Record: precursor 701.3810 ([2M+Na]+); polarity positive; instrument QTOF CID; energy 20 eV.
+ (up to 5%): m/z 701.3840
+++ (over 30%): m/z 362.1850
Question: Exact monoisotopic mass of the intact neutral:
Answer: 339.1947
Question: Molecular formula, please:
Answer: C20H25N3O2
